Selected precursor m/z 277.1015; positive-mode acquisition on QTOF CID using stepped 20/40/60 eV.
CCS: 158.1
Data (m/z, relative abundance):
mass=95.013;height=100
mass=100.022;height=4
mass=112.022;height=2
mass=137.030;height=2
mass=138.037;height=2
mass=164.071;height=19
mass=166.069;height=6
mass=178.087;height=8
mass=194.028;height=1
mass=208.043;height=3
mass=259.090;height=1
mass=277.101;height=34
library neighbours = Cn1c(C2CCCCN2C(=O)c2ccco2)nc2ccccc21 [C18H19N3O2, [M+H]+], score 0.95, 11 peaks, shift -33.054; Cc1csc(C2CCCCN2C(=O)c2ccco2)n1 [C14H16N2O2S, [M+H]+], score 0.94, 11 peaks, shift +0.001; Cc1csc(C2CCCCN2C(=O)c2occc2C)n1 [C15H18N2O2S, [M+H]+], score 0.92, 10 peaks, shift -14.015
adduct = [M+H]+
candidate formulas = C14H16N2O2S (+3.5 ppm), C10H16N2O7 (-5.5 ppm), C11H14F2N2O4 (+7.5 ppm), C16H17ClO2 (+9.1 ppm); 37 CHNOPSFCl formulas within 10 ppm
formula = C14H16N2O2S
precursor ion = C14H17N2O2S+
fragments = 178.087 C10H12NO2+; 166.069 C9H12NS+; 164.071 C9H10NO2+; 100.022 C4H6NS+; 95.013 C5H3O2+
smiles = Cc1csc(C2CCCCN2C(=O)c2ccoc2)n1
